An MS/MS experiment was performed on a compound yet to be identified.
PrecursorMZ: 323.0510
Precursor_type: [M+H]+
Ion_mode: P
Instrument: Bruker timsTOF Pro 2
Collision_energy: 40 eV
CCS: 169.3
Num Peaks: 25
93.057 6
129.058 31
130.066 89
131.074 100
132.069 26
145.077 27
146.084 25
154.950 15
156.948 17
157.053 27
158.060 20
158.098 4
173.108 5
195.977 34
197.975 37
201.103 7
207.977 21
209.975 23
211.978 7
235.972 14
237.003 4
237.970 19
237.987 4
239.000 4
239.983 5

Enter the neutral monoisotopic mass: 322.0429. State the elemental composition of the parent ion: C13H16BrN4O+. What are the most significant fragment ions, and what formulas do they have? 154.950 C6H4Br+. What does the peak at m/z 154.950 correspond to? C6H4Br+. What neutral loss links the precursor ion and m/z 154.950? C7H12N4O. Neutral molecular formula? C13H15BrN4O. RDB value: 8. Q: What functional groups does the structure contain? amide, benzene ring, aryl bromide. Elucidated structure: Cc1c(C(=O)NC(C)C)nnn1-c1cccc(Br)c1.
